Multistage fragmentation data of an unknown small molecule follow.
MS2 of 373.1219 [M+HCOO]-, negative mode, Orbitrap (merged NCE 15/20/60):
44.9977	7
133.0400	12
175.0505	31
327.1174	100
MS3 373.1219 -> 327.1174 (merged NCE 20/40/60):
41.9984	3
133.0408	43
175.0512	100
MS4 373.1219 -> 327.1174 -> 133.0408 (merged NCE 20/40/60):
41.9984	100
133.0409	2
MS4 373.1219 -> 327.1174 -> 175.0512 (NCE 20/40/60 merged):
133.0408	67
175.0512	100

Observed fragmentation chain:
C19H21N2O4S- -(CH2O2)-> C18H19N2O2S- -(C11H14OS)-> C7H5N2O-
C19H21N2O4S- -(CH2O2)-> C18H19N2O2S- -(C9H12S)-> C9H7N2O2-
Formula: C18H20N2O2S. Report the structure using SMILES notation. CC(=O)Nc1cccc(NC(=O)C2(c3cccs3)CCCC2)c1.
